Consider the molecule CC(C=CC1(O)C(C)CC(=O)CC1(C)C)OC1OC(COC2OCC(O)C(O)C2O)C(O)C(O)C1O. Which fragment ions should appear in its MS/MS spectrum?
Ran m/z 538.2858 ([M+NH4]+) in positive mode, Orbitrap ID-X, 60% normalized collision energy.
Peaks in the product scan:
55.0541 [187](C4H7+)  57.0333 [156](C3H5O+)  69.0333 [466](C4H5O+)  83.0489 [424](C5H7O+)  85.0281 [364](C4H5O2+)  87.0438 [203](C4H7O2+)  93.0696 [123](C7H9+)  95.0853 [124](C7H11+)  97.0282 [302](C5H5O2+)  107.0853 [999](C8H11+)  111.0801 [202](C7H11O+)  115.0389 [98](C5H7O3+)  121.1010 [160](C9H13+)  133.1011 [220](C10H13+)  135.1167 [86](C10H15+)  149.1322 [100](C11H17+)  151.1117 [166](C10H15O+)  153.0909 [183](C9H13O2+)  173.1323 [86](C13H17+)  191.1429 [237](C13H19O+)
